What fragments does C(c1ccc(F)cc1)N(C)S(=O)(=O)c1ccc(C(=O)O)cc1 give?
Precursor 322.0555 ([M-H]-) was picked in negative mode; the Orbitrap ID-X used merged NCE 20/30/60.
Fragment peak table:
weak [below 5%] at m/z 106.066.
medium [5-30%] at m/z 63.962 139.993 202.034 322.055.
strong [above 30% of base peak] at m/z 64.970 141.001 170.028.
